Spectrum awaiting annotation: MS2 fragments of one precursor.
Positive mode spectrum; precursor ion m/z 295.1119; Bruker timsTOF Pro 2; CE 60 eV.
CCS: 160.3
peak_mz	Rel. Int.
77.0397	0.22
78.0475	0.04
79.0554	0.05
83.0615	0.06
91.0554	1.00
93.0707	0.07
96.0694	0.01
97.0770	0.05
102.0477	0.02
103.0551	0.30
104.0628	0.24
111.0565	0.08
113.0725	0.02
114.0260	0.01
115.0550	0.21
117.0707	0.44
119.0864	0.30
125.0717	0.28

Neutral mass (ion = [M+H]+): 295.1119 - 1.0073 = 294.1046 Da.
Elemental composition C14H18N2O3S (+2.8 ppm, RDBE 7), picked from 37 formulas within 10 ppm.
The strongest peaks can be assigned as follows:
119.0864 C9H11+, loss of C5H8N2O3S
117.0707 C9H9+, loss of C5H10N2O3S
111.0565 C5H7N2O+, loss of C9H12O2S
104.0628 C8H8+, loss of C6H11N2O3S
103.0551 C8H7+, loss of C6H12N2O3S
91.0554 C7H7+, loss of C7H12N2O3S; benzyl/tropylium
77.0397 C6H5+, loss of C8H14N2O3S; phenyl
Parts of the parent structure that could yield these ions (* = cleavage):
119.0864 *CCc1ccc(C)cc1
117.0707 *CCc1ccc(C)cc1
111.0565 *c1ncc(CO)n1C
104.0628 *Cc1ccc(C)cc1
Record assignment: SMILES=C(O)c1cnc(S(=O)(=O)CCc2ccc(C)cc2)n1C; formula=C14H18N2O3S
